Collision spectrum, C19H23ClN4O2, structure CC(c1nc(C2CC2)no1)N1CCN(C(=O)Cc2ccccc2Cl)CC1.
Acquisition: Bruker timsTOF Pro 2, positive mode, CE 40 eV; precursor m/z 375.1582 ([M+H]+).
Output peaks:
strong (>30%): 113.107 [C6H13N2+] 125.015 [C7H6Cl+] 265.110 [C14H18ClN2O+]
medium (5-30%): 70.065 [C4H8N+] 98.084 [C5H10N2+] 196.053 [C10H11ClNO+] 222.068 [C12H13ClNO+]
weak (<5%): 84.081 [C5H10N+]
Collision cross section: 190.0
